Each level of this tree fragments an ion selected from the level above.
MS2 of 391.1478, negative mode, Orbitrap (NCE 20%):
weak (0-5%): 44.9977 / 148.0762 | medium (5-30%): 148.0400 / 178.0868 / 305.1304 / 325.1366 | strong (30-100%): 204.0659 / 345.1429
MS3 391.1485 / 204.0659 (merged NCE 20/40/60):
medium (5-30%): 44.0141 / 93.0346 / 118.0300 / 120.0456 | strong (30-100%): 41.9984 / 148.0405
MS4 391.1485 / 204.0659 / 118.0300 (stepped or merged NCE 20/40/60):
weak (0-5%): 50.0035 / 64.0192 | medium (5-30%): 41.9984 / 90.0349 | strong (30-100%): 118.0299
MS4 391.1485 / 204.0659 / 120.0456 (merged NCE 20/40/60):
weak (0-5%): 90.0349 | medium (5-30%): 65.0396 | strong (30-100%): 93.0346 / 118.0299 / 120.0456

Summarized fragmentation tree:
C17H22F3N2O5-, minus C6H12F3NO2 gives C11H10NO3-, minus C4H6O2 gives C7H4NO-
C17H22F3N2O5-, minus C6H12F3NO2 gives C11H10NO3-, minus C4H4O2 gives C7H6NO-
Q: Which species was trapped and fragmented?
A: [M+HCOO]-
Q: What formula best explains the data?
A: C16H21F3N2O3
Q: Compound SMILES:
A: CC(C)C(NC(=O)NC1c2ccccc2OCC1CO)C(F)(F)F
